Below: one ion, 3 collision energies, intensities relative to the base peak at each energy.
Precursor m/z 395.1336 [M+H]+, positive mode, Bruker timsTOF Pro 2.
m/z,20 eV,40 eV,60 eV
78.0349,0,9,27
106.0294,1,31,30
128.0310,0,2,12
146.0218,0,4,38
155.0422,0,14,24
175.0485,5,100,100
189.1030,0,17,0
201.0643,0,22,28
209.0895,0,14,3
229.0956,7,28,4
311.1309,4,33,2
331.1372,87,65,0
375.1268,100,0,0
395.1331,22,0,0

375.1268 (C18H17F2N4O3+) is most intense at low collision energy but is overtaken by 175.0485 (C7H6F3N2+) at high collision energy.
1. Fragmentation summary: 375.1268 C18H17F2N4O3+, 229.0956 C11H12F3N2+, 201.0643 C9H8F3N2+, 175.0485 C7H6F3N2+, 146.0218 C6H3F3N+, 128.0310 C6H4F2N+
2. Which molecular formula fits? C18H17F3N4O3
3. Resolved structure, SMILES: n1cc(C(F)(F)F)ccc1N1CCC(NC(=O)c2ccc(C(=O)O)nc2)CC1
